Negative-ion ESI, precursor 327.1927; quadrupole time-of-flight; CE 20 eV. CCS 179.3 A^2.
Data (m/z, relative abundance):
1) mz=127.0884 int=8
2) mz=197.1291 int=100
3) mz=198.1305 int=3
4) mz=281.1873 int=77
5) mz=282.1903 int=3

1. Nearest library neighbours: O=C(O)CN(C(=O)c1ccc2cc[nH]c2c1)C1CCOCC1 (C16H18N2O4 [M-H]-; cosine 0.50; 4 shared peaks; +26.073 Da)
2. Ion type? [M+HCOO]-
3. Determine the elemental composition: C15H26N2O3
4. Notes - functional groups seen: amide, alcohol, piperidine
5. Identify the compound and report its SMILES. CCCC(=O)N1CCCCC1C(=O)NC1CC(C)(O)C1
